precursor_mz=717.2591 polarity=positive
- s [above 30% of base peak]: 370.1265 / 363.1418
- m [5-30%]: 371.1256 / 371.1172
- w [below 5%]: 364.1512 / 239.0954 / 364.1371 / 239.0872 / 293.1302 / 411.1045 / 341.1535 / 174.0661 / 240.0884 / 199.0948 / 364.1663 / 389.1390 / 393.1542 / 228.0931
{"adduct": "[2M+Na]+", "formula": "C16H20F3NO4", "rdbe": "6", "groups": "amide; alcohol; methoxy; benzene ring; piperidine; trifluoromethyl", "smiles": "COC(C(=O)N1CCC(O)(CO)CC1)c1ccccc1C(F)(F)F", "instrument": "Bruker timsTOF Pro 2", "collision_energy": "60 eV", "ccs": "259.3"}
